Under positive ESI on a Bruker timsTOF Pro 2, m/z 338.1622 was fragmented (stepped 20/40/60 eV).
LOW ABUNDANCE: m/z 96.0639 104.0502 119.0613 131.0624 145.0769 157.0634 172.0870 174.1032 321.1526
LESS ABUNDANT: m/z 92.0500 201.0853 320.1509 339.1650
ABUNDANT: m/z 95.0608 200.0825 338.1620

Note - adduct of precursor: [M+H]+
Chemical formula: C18H19N5O2
Q: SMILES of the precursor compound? COc1ccc(C)nc1NC(=O)c1ccc(-n2nc(C)cc2C)nc1
